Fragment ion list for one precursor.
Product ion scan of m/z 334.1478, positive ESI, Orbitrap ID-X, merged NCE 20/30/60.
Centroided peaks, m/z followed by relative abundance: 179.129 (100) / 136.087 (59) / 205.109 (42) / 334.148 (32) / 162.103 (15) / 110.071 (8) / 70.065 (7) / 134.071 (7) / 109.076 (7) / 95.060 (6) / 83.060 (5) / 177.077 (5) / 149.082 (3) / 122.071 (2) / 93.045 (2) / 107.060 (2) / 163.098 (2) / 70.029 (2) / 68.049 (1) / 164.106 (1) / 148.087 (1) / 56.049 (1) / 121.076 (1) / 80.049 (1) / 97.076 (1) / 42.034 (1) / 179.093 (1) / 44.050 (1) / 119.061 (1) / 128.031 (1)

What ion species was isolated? [M+H]+
Monoisotopic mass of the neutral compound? 333.1401
The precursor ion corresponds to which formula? C16H18F2N5O+
Can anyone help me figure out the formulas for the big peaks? 205.109 C10H13N4O+; 179.129 C9H15N4+; 162.103 C9H12N3+; 136.087 C7H10N3+; 134.071 C7H8N3+; 110.071 C5H8N3+; 95.060 C5H7N2+; 70.065 C4H8N+
Any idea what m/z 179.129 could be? C9H15N4+
Identify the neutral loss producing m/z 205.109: C6H5F2N
What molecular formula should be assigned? C16H17F2N5O
Hydrogen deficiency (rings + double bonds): 10
Moieties: urea, benzene ring, piperazine, aryl fluoride
Candidate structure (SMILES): Cc1ccc(N2CCN(C(=O)Nc3cc(F)cc(F)c3)CC2)nn1
Exam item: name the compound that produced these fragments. N-(3,5-difluorophenyl)-4-(6-methylpyridazin-3-yl)piperazine-1-carboxamide
